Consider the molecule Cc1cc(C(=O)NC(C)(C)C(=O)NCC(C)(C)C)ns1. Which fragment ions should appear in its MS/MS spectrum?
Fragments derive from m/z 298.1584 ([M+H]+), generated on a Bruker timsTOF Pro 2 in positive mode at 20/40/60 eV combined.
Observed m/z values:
strong (>30%): 98.0064 [C4H4NS+] 126.0014 [C5H4NOS+] 183.0594 [C8H11N2OS+]
medium (5-30%): 88.1123 [C5H14N+] 185.0559 211.0541 [C9H11N2O2S+]
weak (<5%): 70.9954 128.1437 [C8H18N+]
CCS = 174.1
